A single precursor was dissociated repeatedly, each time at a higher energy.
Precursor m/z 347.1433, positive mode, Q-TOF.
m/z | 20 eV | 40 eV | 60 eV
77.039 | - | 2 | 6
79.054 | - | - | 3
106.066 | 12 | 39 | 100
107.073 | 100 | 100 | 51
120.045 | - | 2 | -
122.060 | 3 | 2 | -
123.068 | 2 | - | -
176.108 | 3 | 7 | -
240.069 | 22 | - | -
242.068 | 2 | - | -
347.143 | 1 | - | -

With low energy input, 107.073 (C7H9N+) is the prominent product ion; with high energy input, 106.066 (C7H8N+) is.
- Ionized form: [M+H]+
- MolecularFormula: C18H22N2O3S
- Structure, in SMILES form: CN(c1ccccc1)S(=O)(=O)c1ccc(NC(=O)C(C)(C)C)cc1
